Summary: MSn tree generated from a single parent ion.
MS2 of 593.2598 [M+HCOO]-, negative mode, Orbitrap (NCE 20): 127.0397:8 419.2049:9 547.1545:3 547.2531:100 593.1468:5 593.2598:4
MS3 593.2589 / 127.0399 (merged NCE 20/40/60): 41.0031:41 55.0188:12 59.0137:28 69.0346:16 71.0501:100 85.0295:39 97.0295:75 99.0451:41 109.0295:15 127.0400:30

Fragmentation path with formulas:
C30H41O12-, minus C24H34O9 gives C6H7O3-
Formula	C29H40O10
Class	Steroids and steroid derivatives / Steroid lactones
Smiles	CC1CC(O)C2(O)OC3CC4(C=O)C(CCC5C4CCC4(C)C(O)(C6=CC(=O)OC6)CCC54O)CC3OC2O1
